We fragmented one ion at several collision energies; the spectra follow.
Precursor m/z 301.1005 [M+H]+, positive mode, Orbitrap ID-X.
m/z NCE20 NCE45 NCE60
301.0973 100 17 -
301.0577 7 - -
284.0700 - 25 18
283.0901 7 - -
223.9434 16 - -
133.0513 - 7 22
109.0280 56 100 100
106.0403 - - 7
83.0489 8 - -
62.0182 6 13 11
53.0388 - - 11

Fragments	109.0280 C6H5O2+; 53.0388 C4H5+
Formula	C16H16N2O2S
Smiles	C1CC(C)Cc2sc(NC(=O)c3ccc(C)o3)c(C#N)c21
Name	N-(3-cyano-6-methyl-4,5,6,7-tetrahydro-1-benzothiophen-2-yl)-5-methylfuran-2-carboxamide
